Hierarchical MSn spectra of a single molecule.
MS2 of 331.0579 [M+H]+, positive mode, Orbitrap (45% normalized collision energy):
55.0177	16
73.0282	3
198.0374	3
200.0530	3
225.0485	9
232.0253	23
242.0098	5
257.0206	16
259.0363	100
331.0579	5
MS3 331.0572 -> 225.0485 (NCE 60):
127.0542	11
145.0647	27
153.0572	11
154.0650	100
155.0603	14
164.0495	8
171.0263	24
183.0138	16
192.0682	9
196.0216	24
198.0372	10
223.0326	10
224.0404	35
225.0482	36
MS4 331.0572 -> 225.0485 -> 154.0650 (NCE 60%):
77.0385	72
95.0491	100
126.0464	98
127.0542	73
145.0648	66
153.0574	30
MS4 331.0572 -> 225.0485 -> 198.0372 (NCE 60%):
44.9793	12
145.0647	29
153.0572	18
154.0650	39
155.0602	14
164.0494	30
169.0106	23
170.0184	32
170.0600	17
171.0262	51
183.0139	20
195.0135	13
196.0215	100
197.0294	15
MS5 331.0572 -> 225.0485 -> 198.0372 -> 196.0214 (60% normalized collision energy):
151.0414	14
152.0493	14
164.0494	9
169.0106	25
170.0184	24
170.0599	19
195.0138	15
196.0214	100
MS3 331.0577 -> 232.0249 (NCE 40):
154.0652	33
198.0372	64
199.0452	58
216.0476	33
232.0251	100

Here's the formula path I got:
C16H15N2O2S2+ -(C3H6O2S)-> C13H9N2S+ -(CHN)-> C12H8NS+ -(H2)-> C12H6NS+
1. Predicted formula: C16H14N2O2S2
2. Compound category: Organoheterocyclic compounds / Thienopyrimidines
3. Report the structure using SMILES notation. Cc1ccc(-c2csc3ncnc(SCCC(=O)O)c23)cc1
4. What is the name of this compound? TTP 22
